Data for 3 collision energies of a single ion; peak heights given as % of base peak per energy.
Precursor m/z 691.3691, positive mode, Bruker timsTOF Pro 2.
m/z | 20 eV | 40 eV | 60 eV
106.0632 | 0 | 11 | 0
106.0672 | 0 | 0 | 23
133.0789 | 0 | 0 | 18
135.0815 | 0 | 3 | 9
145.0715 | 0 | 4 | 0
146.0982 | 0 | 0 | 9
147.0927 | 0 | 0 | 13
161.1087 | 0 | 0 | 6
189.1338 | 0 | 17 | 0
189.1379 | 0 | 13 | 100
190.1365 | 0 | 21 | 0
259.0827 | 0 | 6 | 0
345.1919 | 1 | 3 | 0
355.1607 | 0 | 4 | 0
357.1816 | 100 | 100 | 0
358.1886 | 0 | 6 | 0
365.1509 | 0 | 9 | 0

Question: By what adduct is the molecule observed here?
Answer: [2M+Na]+
Question: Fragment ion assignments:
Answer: 147.0927 C9H11N2+; 133.0789 C8H9N2+; 106.0672 C7H8N+; 106.0632 C5H9NNa+
Question: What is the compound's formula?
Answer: C19H22N6
Question: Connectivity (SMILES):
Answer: CC1CN(C)c2ccccc2N(Cc2nnnn2-c2ccccc2)C1
